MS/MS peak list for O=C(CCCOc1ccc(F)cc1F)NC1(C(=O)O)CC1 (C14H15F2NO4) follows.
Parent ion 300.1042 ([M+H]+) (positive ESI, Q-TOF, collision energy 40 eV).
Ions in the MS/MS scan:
[143.031, 100%]
[124.076, 92%]
[157.047, 90%]
[129.015, 49%]
[115.036, 22%]
[82.029, 21%]
[109.045, 18%]
[171.062, 11%]
[96.081, 9%]
[199.059, 9%]
[129.052, 8%]
[101.021, 6%]
CCS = 165.8
